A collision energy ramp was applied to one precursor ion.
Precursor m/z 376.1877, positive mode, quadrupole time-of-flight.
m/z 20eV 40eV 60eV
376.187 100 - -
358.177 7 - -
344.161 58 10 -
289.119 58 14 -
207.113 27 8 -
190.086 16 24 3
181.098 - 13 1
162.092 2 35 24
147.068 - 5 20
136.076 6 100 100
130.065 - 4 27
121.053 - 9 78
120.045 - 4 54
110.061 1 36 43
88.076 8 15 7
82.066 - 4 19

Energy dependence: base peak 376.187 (C19H26N3O5+) at low CE -> 136.076 (C8H10NO+) at high CE.
1. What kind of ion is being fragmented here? [M+H]+
2. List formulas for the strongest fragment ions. 344.161 C18H22N3O4+, 289.119 C15H17N2O4+, 207.113 C11H15N2O2+, 190.086 C11H12NO2+, 181.098 C9H13N2O2+, 162.092 C10H12NO+, 147.068 C9H9NO+, 136.076 C8H10NO+
3. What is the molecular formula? C19H25N3O5
4. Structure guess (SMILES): COCCN1CC(C(=O)NC2CCN(c3ccccc3OC)C2=O)CC1=O
